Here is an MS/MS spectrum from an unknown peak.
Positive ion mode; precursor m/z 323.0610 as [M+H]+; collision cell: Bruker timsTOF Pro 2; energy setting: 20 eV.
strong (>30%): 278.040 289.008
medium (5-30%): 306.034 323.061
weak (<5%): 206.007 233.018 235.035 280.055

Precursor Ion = C13H12FN4O3S+
Neutral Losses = H3N (ammonia) to 306.034; CH3NO (formamide (or NH3 + CO)) to 278.040
Formula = C13H11FN4O3S
Groups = amide, benzene ring, thiazole, aryl fluoride
Smiles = NC(=O)C(NC(=O)c1cnc(-c2ccccc2F)s1)C(N)=O
